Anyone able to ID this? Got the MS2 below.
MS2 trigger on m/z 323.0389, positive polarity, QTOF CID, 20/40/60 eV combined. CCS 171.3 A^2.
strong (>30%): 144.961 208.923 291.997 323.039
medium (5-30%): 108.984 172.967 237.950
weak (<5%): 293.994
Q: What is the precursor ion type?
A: [M+H]+
Q: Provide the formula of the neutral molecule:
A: C12H16Cl2N2O2S
Q: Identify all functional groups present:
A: secondary amine, sulfonamide, benzene ring, piperidine, aryl chloride
Q: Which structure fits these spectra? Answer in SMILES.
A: O=S(=O)(c1ccc(Cl)c(Cl)c1)N1CCCC(NC)C1
